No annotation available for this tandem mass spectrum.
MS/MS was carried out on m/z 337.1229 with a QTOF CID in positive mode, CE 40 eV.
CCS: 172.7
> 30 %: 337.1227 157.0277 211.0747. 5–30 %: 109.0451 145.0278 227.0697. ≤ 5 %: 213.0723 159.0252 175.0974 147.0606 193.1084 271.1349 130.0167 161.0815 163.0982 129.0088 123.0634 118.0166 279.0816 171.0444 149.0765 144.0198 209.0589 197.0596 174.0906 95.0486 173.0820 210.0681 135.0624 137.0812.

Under [M+H]+, neutral M equals 337.1229 - 1.0073 = 336.1156 Da.
Elemental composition C16H18ClFN4O (+0.9 ppm, RDBE 9), picked from 77 formulas within 10 ppm.
Sub-formulas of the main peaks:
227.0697 C9H12ClN4O+, loss of C7H7F
211.0747 C9H12ClN4+, loss of C7H7FO
157.0277 C5H6ClN4+, loss of C11H13FO
145.0278 C4H6ClN4+, loss of C12H13FO
109.0451 C7H6F+, loss of C9H13ClN4O; fluorobenzyl
Structure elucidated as Nc1ncnc(N2CCC(CO)(Cc3ccc(F)cc3)C2)c1Cl; its formula is C16H18ClFN4O.
